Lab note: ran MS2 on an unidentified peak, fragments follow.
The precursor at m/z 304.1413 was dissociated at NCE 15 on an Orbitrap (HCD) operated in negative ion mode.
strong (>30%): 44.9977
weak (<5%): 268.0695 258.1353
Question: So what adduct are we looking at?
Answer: [M+HCOO]-
Question: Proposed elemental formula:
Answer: C13H17N5O
Question: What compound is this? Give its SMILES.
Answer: Cc1nn(C)c(C)c1NC(=O)NCc1cccnc1
